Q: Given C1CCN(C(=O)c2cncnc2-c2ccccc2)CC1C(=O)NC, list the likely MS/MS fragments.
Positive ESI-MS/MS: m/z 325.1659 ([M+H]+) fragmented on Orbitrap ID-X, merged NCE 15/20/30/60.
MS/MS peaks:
S (above 30% of base peak):
325.1660,183.0555,128.0495,146.0601
M (5-30%):
125.1073,53.0022,156.0444,155.0604,294.1243,266.1292,84.0807
W (below 5%):
104.0494,130.0288,137.0396,307.1556,141.1022,158.0601
